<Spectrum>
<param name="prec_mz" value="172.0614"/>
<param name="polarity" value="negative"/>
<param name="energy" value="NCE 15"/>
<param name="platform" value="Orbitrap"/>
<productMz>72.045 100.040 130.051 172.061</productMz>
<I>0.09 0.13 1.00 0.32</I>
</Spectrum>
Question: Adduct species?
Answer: [M-H]-
Question: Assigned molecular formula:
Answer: C7H11NO4
Question: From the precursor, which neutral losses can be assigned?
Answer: C2H2O (ketene) to 130.051
Question: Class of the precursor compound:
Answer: Organic acids and derivatives > Carboxylic acids and derivatives > Amino acids, peptides, and analogues
Question: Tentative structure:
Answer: C1(C(=O)O)CC(O)CN1C(C)=O
